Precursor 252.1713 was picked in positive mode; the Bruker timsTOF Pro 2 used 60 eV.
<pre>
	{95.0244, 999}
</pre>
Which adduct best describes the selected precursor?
[M+H]+
Possible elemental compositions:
C10H22FN3O3 (-2.0 ppm), C13H21N3O2 (+2.6 ppm), C12H26ClNO2 (-4.7 ppm); 5 CHNOPSFCl formulas within 10 ppm
Anyone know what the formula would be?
C13H21N3O2
Major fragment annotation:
95.0244 C4H3N2O+
The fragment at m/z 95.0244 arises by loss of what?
C9H19NO
Compound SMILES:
CC(C)n1ccc(C(=O)N2CC(C)(OCC)C2)n1
